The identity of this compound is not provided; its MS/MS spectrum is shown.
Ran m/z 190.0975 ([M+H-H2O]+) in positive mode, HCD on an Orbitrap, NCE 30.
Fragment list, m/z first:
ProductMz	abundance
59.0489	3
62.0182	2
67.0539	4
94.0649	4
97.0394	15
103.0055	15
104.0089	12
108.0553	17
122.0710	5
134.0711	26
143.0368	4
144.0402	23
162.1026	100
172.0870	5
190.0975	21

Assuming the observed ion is [M+H-H2O]+, M is 190.0975 + 17.0033 = 207.1008 Da.
2 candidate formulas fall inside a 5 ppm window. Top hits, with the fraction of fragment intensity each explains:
C10H13N3O2 +0.1 ppm, 84%
Taking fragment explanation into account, C10H13N3O2 ranks highest (+0.1 ppm; RDBE 6).
Can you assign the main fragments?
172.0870 C10H10N3+, loss of water (H2O)
162.1026 C9H12N3+, loss of carbon monoxide (CO)
134.0711 C7H8N3+, loss of C3H4O
122.0710 C6H8N3+, loss of C4H4O
108.0553 C5H6N3+, loss of C5H6O
Identification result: 1-(pyrimidin-2-yl)piperidine-3-carboxylic acid (C10H13N3O2) with SMILES C(=O)(O)C1CCCN(c2ncccn2)C1.
